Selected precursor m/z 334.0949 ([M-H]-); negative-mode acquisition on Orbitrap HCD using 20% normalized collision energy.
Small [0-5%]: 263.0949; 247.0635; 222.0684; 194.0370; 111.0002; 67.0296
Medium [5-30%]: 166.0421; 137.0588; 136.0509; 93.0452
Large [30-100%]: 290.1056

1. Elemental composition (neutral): C16H18ClN3O3
2. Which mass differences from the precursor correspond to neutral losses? CO2 (carbon dioxide) to 290.1056
3. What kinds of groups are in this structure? carboxylic acid; amide; benzene ring; pyrazole; aryl chloride
4. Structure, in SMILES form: CCC(NC(=O)C(C)n1cccn1)(C(=O)O)c1ccc(Cl)cc1
